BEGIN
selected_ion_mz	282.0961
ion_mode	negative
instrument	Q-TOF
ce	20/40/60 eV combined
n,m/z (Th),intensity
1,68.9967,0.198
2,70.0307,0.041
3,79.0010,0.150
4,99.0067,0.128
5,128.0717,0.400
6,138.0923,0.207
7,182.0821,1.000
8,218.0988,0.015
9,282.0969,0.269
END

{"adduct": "[M-H]-", "formula": "C11H16F3NO4", "fragments": "182.0821 C9H12NO3-; 138.0923 C8H12NO-; 128.0717 C6H10NO2-", "rdbe": "3", "smiles": "CC1(C(=O)O)CCN(C(=O)CCOCC(F)(F)F)C1"}
